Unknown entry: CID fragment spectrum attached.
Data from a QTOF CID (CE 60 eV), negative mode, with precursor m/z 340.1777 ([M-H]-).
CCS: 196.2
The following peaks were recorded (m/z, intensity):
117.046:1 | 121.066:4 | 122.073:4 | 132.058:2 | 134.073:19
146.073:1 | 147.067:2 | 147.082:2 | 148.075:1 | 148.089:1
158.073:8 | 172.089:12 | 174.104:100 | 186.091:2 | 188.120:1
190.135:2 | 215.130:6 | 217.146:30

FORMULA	C18H23N5O2
SMILES	C(=O)(Cc1cc(C)on1)N1CC(c2nc(C3CC3)n[nH]2)C(C2CC2)C1
